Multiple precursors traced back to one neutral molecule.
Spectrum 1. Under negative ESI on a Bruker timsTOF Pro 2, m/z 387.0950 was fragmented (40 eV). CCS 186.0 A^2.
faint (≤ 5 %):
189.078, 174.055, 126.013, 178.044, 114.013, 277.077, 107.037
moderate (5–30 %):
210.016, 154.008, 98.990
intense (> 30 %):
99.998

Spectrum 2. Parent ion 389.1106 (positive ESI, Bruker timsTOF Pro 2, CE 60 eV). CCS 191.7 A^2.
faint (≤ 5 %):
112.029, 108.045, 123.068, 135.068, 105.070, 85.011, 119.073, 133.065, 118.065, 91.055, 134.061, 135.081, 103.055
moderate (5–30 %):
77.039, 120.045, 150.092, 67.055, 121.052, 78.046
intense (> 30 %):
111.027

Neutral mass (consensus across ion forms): 388.1023 from 387.0950 as [M-H]-, 388.1033 from 389.1106 as [M+H]+
formula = C18H20N4O2S2
fragments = from the [M+H]+ precursor, 150.092 C9H12NO+; 120.045 C7H6NO+; 111.027 C6H7S+; 77.039 C6H5+; 67.055 C5H7+
smiles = COc1ccccc1NC(=O)C(C)Sc1nncn1CCc1cccs1
